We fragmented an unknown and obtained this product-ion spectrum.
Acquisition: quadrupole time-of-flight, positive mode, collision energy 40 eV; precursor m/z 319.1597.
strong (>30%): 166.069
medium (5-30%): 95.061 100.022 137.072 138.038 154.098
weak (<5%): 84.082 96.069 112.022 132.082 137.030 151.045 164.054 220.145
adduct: [M+H]+
fragments: 166.069 C9H12NS+; 154.098 C7H12N3O+; 138.038 C7H8NS+; 100.022 C4H6NS+; 95.061 C5H7N2+
formula: C16H22N4OS
smiles: Cc1csc(C2(NC(=O)CCc3cncn3C)CCCC2)n1
